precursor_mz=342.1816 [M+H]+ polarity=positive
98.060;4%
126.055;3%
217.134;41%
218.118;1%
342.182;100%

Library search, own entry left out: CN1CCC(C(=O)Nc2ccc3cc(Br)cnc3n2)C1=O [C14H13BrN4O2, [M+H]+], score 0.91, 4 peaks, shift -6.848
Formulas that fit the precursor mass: C11H25ClFN7O2 (+0.3 ppm), C19H23N3O3 (+1.1 ppm), C13H24N7O2P (+4.1 ppm), C9H24FN9O2S (-4.2 ppm), C14H32ClN3S2 (+5.0 ppm); 21 CHNOPSFCl formulas within 5 ppm
What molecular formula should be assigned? C19H23N3O3
Deduce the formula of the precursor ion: C19H24N3O3+
Fragment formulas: 217.134 C13H17N2O+; 126.055 C6H8NO2+; 98.060 C5H8NO+
So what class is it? Organic acids and derivatives > Carboxylic acids and derivatives > Amino acids, peptides, and analogues
Output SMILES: Cc1oc2nc3c(c(NC(=O)CN4CCCC4=O)c2c1C)CCCC3
Compound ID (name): Coluracetam
Instrument: Orbitrap ID-X
Energy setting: NCE 20%
